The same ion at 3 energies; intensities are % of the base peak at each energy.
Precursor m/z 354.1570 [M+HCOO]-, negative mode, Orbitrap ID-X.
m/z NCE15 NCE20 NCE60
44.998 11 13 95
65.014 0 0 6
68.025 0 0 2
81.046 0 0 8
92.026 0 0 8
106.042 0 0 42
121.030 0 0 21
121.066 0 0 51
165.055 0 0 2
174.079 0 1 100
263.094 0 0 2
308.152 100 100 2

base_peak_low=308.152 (C17H18N5O-); base_peak_high=174.079 (C8H8N5-)
1. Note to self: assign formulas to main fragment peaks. 308.152 C17H18N5O-, 174.079 C8H8N5-, 121.066 C8H9O-, 106.042 C7H6O-
2. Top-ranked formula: C17H19N5O
3. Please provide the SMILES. COc1cccc(CCNc2cc(-n3ccnc3C)ncn2)c1
